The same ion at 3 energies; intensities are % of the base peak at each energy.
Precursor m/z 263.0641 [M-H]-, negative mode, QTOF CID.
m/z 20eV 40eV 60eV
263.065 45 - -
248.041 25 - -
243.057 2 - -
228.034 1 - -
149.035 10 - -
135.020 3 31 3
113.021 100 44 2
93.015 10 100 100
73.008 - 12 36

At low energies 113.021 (C6H3F2-) dominates the spectrum; 93.015 (C6H2F-) does so at high energies.
Assigned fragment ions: 248.041 C12H6F2N2O2-; 149.035 C7H5N2O2-; 135.020 C6H3N2O2-; 113.021 C6H3F2-; 93.015 C6H2F-; 73.008 C6H-
Give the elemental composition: C13H10F2N2O2
Canonical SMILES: COc1ccc(NC(=O)c2ccc(F)cc2F)cn1
